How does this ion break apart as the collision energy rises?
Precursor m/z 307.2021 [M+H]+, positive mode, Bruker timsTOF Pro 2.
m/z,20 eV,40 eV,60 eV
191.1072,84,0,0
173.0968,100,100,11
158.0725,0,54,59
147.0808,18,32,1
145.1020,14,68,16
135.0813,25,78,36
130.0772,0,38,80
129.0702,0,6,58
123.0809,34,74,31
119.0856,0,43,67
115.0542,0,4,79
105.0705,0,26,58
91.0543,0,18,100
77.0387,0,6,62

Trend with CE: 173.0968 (C12H13O+) dominant early, 91.0543 (C7H7+) dominant late.
{"fragments": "191.1072 C12H15O2+, 173.0968 C12H13O+, 158.0725 C11H10O+, 147.0808 C10H11O+, 145.1020 C11H13+, 135.0813 C9H11O+, 130.0772 C10H10+, 129.0702 C10H9+", "formula": "C17H26N2O3", "smiles": "CCC(C)NC(=O)NCc1ccc(C)cc1OC1CCOC1"}
